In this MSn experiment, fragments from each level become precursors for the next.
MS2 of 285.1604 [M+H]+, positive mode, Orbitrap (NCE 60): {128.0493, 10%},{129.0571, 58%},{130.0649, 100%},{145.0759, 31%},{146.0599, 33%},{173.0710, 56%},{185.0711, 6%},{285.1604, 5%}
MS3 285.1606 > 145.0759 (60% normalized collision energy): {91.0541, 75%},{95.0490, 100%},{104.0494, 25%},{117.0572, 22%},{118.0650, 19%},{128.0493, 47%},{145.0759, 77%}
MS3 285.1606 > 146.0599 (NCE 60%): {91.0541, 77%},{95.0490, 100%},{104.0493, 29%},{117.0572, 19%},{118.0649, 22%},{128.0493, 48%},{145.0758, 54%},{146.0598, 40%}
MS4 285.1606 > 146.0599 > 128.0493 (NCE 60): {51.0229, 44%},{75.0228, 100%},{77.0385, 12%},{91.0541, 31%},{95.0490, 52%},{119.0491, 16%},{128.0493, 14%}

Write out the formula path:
C17H21N2O2+ -(C8H12O2)-> C9H9N2+
formula: C17H20N2O2
smiles: O=C(NCC1(CO)CCCC1)c1ccnc2ccccc12
